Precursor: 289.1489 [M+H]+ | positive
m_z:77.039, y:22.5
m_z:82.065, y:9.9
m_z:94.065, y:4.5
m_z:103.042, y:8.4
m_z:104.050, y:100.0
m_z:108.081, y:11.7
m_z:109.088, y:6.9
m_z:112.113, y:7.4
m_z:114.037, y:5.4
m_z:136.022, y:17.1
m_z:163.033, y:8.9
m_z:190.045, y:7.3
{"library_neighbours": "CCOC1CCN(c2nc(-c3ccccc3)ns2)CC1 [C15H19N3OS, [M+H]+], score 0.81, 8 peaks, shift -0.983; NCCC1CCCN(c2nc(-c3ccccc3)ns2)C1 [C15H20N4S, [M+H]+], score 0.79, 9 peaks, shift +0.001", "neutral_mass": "288.1409", "formula": "C15H20N4S", "fragments": "163.033 C8H7N2S+; 112.113 C7H14N+; 108.081 C7H10N+; 82.065 C5H8N+; 77.039 C6H5+", "smiles": "NCCC1CCN(c2nc(-c3ccccc3)ns2)CC1", "instrument": "Bruker timsTOF Pro 2", "collision_energy": "60 eV", "ccs": "170.6"}
